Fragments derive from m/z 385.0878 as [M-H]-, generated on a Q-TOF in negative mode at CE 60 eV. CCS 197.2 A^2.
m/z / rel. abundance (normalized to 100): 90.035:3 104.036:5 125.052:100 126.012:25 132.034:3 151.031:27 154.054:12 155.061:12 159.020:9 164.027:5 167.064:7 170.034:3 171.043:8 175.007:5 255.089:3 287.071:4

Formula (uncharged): C19H16ClFN4O2
Which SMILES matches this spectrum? CC(=O)Nc1ccc(F)c(NC(=O)c2cnn(-c3ccccc3Cl)c2C)c1
